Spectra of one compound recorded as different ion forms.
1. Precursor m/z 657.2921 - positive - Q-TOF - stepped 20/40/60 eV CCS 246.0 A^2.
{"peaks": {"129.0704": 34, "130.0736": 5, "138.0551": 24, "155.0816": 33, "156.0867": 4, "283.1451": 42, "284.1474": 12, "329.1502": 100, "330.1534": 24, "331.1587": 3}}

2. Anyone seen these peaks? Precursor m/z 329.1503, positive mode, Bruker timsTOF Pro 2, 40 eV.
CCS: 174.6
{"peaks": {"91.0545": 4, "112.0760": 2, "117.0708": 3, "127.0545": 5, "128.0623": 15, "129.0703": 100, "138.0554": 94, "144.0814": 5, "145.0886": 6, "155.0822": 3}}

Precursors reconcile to 328.1424 from 657.2921 as [2M+H]+; 328.1430 from 329.1503 as [M+H]+.
Molecular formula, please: C18H20N2O4
What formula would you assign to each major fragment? from the [M+H]+ precursor, 145.0886 C10H11N+, 138.0554 C7H8NO2+, 129.0703 C10H9+, 128.0623 C10H8+, 127.0545 C10H7+
Canonical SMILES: CC(C)c1cc(C(=O)N2C(C(=O)O)CCC2c2ccccc2)no1
